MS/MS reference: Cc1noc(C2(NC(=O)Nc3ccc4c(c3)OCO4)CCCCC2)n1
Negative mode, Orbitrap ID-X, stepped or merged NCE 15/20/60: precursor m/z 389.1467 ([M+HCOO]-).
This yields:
SHORT, below 5%: [41.9980 [CNO-] 93.0340 [C6H5O-] 152.0347 [C7H6NO3-] 389.1467]
MEDIUM, 5-30%: [65.9980 [C3NO-] 95.0133 107.0371 108.0450 [C6H6NO-] 134.0242 [C7H4NO2-] 259.1078 [C14H15N2O3-]]
TALL, above 30% of base peak: [44.9977 [CHO2-] 136.0396 343.1405 [C17H19N4O4-]]
